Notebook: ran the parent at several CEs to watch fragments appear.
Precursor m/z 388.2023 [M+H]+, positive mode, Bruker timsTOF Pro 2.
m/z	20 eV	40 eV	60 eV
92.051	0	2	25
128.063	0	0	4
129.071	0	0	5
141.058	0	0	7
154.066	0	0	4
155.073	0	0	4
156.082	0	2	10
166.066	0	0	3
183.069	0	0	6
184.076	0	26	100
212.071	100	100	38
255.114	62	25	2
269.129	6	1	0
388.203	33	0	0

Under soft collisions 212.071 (C13H10NO2+) leads; under hard collisions 184.076 (C12H10NO+) leads.
Give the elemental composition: C24H25N3O2
SMILES: Cc1ccnc(Oc2ccc(C(=O)N3CCN(C)CC3c3ccccc3)cc2)c1
